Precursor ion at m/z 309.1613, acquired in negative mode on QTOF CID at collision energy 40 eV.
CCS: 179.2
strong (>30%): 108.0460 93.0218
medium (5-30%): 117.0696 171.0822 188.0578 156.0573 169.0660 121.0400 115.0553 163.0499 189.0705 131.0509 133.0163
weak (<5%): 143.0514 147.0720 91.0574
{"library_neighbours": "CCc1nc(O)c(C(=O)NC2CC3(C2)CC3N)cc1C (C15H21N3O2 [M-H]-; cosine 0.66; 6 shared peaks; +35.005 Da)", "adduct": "[M-H]-", "neutral_mass": "310.1681", "formula": "C19H22N2O2", "fragments": "188.0578 C10H8N2O2-, 171.0822 C12H11O-, 117.0696 C9H9-, 108.0460 C6H6NO-, 93.0218 C5H3NO-", "smiles": "C1CCC1(Cc1ccccc1)C(=O)NCc1ccnc(OC)c1"}
